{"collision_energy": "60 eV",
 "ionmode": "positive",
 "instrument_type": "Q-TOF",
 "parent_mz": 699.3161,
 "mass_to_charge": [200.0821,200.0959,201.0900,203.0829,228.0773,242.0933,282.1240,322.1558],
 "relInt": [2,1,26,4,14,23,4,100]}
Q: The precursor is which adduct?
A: [2M+H]+
Q: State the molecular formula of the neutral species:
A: C19H19N5O2
Q: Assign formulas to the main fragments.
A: 322.1558 C19H20N3O2+, 282.1240 C16H16N3O2+, 242.0933 C13H12N3O2+, 228.0773 C12H10N3O2+
Q: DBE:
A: 13
Q: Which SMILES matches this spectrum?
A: C#CCCC1(CCC(=O)Nc2ccc3nc4n(c(=O)c3c2)CCC4)N=N1
